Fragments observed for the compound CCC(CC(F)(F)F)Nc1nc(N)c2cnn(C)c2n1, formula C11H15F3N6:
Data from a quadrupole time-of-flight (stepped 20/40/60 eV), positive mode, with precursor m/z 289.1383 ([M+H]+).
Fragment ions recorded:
BIG PEAKS (30-100%): [148.062 [C6H6N5+], 165.089, 289.139 [C11H16F3N6+]]
MID-SIZE PEAKS (5-30%): [121.051, 123.067]
SMALL PEAKS (0-5%): [85.045 [C5H6F+], 94.040, 119.036 [C5H3N4+], 164.081]
